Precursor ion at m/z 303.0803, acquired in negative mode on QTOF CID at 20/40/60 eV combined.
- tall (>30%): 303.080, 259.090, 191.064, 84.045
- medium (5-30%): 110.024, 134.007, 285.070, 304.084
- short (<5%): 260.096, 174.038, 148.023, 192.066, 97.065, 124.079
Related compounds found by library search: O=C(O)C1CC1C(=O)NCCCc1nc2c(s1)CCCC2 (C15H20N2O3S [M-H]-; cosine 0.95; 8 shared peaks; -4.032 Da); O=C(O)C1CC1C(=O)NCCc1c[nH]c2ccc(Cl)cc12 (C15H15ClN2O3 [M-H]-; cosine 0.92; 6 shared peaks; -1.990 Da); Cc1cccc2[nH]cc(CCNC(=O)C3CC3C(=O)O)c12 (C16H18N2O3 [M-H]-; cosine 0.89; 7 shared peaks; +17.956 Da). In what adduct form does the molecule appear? [M-H]-. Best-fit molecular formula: C15H16N2O3S. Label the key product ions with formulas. 285.070 C15H13N2O2S-, 259.090 C14H15N2OS-, 191.064 C10H11N2S-, 174.038 C10H8NS-, 134.007 C7H4NS-, 110.024 C5H4NO2-, 84.045 C4H6NO-. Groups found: carboxylic acid, amide, benzene ring, thiazole. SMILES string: N(CCCc1nc2ccccc2s1)C(=O)C1CC1C(=O)O. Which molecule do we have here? 2-{[3-(1,3-benzothiazol-2-yl)propyl]carbamoyl}cyclopropane-1-carboxylic acid.
